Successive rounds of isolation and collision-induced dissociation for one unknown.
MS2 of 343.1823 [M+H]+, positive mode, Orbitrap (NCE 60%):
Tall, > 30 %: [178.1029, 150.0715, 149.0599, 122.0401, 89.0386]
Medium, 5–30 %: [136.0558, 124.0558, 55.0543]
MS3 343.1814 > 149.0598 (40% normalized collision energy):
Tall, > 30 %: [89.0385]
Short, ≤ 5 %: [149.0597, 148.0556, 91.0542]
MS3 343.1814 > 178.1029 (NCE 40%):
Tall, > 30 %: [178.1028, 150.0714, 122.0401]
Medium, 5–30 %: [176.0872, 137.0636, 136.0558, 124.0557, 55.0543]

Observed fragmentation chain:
C20H24FN2O2+ -(C11H15FN2)-> C9H9O2+
C20H24FN2O2+ -(C9H11NO2)-> C11H13FN+
1. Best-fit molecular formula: C20H23FN2O2
2. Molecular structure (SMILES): COCc1ccc(C(=O)NC2CCCN(c3ccccc3F)C2)cc1
